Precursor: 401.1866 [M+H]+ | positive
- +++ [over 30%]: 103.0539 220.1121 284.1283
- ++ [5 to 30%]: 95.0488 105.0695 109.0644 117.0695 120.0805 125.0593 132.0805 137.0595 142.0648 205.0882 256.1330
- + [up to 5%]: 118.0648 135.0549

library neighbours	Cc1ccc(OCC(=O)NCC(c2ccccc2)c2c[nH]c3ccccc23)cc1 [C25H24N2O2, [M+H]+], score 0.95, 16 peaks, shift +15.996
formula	C25H24N2O3
smiles	COc1ccc(OCC(=O)NCC(c2ccccc2)c2c[nH]c3ccccc23)cc1
instrument	Orbitrap ID-X
collision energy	NCE 15/20/60 merged
